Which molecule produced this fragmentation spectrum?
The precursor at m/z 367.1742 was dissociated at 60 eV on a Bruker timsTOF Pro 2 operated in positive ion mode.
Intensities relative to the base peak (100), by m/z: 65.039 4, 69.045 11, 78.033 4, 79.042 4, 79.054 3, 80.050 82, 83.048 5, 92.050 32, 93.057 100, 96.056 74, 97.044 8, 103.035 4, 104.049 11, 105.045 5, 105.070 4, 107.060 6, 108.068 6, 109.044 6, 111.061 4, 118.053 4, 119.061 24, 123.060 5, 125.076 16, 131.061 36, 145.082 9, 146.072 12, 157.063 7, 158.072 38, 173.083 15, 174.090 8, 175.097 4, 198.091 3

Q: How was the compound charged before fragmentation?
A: [M+H]+
Q: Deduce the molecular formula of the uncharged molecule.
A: C18H21F3N4O
Q: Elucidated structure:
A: O=C(CC1CCC(C(F)(F)F)CC1)Nc1cnn(Cc2ccncc2)c1
